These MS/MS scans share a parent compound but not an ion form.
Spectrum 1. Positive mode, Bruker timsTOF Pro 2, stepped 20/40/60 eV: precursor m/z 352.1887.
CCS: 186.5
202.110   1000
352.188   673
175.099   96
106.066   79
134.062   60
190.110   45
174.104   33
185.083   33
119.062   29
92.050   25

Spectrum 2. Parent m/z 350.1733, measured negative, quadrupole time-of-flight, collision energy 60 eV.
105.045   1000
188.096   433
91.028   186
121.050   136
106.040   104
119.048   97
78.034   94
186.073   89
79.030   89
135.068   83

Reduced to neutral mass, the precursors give 351.1814 from 352.1887 as [M+H]+; 351.1806 from 350.1733 as [M-H]-.
formula	C18H21N7O
fragments	from the [M+H]+ precursor, 202.110 C10H12N5+, 190.110 C9H12N5+, 175.099 C9H11N4+, 134.062 C8H8NO+, 106.066 C7H8N+
smiles	CCc1nnc(C2CN(C(=O)c3cncc(CC)c3)Cc3c[nH]nc32)[nH]1
name	3-ethyl-5-[7-(5-ethyl-4H-1,2,4-triazol-3-yl)-2H,4H,5H,6H,7H-pyrazolo[4,3-c]pyridine-5-carbonyl]pyridine
